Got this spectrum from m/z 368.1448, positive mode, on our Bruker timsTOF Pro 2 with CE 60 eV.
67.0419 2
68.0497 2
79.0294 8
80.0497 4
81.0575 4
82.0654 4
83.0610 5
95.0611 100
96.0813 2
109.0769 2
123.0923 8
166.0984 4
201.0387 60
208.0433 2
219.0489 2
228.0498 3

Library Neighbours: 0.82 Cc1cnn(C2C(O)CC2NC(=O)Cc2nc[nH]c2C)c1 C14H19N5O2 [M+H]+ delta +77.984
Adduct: [M+H]+
Formula: C15H16F3N7O
Fragments: 201.0387 C7H4F3N4+; 83.0610 C4H7N2+; 79.0294 C4H3N2+
Smiles: Cc1cc(C(=O)NCCCc2cnn(C)c2)n2nc(C(F)(F)F)nc2n1
